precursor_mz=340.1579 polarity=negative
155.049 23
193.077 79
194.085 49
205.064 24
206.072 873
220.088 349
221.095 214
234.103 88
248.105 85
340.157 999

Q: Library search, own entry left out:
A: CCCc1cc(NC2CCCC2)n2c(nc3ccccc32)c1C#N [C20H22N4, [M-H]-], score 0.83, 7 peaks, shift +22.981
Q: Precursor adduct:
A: [M-H]-
Q: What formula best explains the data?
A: C17H27NO4S
Q: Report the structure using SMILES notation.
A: C1CCCCC(NS(=O)(=O)c2cc(OCC)ccc2OCC)C1
Q: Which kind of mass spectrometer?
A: Orbitrap ID-X, MSn scans merged into one pseudo-MS2
Q: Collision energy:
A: stepped or merged NCE 20/40/45/60
